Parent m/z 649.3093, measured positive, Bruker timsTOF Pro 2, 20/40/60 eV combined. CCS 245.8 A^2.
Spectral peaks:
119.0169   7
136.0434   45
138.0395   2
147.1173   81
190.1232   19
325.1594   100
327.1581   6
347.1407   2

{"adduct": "[2M+H]+", "formula": "C16H24N2O3S", "precursor_ion": "C32H49N4O6S2+", "smiles": "C(NC(=O)NCCc1c(C)cc(C)cc1C)C1CS(=O)(=O)C1", "name": "3-[(1,1-dioxo-1lambda6-thietan-3-yl)methyl]-1-[2-(2,4,6-trimethylphenyl)ethyl]urea"}
